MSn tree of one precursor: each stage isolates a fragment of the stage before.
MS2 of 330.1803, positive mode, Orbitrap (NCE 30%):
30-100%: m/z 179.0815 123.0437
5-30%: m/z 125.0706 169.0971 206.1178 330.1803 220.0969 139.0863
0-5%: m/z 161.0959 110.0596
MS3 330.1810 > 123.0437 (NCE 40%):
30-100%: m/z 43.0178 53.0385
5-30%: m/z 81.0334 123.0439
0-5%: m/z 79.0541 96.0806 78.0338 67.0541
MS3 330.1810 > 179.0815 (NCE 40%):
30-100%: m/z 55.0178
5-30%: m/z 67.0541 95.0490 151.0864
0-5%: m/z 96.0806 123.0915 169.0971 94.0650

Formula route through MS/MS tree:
C18H24N3O3+ -(C9H13NO)-> C9H11N2O2+
Adduct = [M+H]+
Formula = C18H23N3O3
Smiles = COc1cccc(CCNC(=O)Cn2cnc(C(C)C)cc2=O)c1
